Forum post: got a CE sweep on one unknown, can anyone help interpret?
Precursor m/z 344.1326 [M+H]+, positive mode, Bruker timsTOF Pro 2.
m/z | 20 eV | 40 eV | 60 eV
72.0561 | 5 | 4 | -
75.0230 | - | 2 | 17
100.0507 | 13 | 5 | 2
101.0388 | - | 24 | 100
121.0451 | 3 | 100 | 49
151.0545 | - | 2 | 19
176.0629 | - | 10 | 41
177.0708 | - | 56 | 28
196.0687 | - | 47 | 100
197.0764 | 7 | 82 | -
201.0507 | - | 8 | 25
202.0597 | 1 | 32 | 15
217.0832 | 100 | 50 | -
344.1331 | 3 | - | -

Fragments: 217.0832 C14H11F2+; 197.0764 C14H10F+; 121.0451 C8H6F+; 101.0388 C8H5+; 75.0230 C6H3+
Formula: C17H15F2N5O
Smiles: O=C(Cn1cnnn1)NC(Cc1cccc(F)c1)c1cccc(F)c1
Name: N-[1,2-bis(3-fluorophenyl)ethyl]-2-(1H-1,2,3,4-tetrazol-1-yl)acetamide
